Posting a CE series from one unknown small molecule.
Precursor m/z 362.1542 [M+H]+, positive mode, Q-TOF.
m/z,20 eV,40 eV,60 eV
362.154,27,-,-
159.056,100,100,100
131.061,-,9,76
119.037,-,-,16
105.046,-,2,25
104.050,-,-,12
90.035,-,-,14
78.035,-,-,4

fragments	159.056 C9H7N2O+; 131.061 C8H7N2+
formula	C18H23N3O3S
smiles	Cc1nc(C(=O)N2CCS(=O)(=O)C3(CCCCC3)C2)c2ccccn12
